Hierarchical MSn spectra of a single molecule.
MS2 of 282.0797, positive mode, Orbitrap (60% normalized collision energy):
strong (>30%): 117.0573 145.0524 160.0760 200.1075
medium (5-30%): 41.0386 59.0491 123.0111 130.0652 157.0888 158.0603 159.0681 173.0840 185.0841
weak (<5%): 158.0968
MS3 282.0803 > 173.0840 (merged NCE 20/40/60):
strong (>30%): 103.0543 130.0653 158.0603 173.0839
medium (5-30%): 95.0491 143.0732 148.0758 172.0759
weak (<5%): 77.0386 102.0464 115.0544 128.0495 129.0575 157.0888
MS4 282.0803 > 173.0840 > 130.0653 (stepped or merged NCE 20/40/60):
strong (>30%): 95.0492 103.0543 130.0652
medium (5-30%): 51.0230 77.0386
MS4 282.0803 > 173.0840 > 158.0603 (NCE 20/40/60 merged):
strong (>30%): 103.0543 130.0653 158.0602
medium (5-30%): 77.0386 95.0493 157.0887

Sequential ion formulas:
C13H16NO4S+ -(C2H5O3S)-> C11H11NO+ -(C2H3O)-> C9H8N+
C13H16NO4S+ -(C2H5O3S)-> C11H11NO+ -(CH3)-> C10H8NO+
Question: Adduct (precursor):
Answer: [M]+
Question: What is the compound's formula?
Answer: C13H16NO4S+
Question: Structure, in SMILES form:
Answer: O(C)c1ccc2c(ccc[n+]2CCCS(=O)(=O)O)c1
